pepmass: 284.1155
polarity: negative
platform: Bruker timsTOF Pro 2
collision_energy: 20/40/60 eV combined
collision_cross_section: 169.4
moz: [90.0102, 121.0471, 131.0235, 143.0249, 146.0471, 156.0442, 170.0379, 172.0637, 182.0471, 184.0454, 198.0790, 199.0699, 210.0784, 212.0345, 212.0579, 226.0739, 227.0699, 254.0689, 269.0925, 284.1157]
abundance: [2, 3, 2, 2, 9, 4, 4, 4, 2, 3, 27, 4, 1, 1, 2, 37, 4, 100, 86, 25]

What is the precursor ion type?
[M-H]-
Which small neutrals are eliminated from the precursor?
CH3 (a methyl radical) to 269.0925
Neutral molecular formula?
C14H15N5O2
Which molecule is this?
N-(3,4-dimethoxyphenyl)-1-methyl-1H-pyrazolo[3,4-d]pyrimidin-4-amine
Write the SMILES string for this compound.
n1(C)ncc2c(Nc3ccc(OC)c(OC)c3)ncnc21
